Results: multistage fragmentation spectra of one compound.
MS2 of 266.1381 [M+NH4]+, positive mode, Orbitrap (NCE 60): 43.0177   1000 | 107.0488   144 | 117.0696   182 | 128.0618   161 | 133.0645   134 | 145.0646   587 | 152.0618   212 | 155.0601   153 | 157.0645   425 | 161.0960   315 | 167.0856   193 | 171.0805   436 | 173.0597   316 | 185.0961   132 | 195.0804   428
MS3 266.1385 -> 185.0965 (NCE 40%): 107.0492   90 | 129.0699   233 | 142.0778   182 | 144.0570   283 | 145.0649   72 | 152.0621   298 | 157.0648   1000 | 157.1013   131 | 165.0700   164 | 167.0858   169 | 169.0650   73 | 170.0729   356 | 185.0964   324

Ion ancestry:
C14H20NO4+ -(CH7NO3)-> C13H13O+
Determine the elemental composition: C14H16O4. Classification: Benzopyrans / 2-benzopyrans. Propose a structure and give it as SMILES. CC(=O)CCCC1Cc2cccc(O)c2C(=O)O1. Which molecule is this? 3-(4-Oxopentyl)-8-hydroxy-3,4-dihydro-1H-2-benzopyran-1-one. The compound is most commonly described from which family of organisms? Trichocomaceae.
